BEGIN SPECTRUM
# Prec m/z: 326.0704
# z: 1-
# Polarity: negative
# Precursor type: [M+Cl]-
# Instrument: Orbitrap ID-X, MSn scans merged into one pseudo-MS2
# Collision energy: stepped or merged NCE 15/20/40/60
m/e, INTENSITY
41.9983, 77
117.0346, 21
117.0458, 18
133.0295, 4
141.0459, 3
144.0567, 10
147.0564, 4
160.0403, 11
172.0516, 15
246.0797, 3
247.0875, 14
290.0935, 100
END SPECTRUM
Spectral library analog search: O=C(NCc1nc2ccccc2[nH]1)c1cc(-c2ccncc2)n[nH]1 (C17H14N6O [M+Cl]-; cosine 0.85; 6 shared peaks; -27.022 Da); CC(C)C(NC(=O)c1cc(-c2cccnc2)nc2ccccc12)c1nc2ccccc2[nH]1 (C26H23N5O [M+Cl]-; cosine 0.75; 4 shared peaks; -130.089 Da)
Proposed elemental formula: C17H13N3O2
Peak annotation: 290.0935 C17H12N3O2-; 172.0516 C9H6N3O-; 160.0403 C9H6NO2-; 144.0567 C8H6N3-; 117.0458 C7H5N2-; 117.0346 C8H5O-; 41.9983 CNO-
Is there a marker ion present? 41.9983 = cyanate
In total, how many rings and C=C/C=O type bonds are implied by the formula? 13
Translate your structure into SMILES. O=C(NCc1nc2ccccc2[nH]1)c1coc2ccccc12
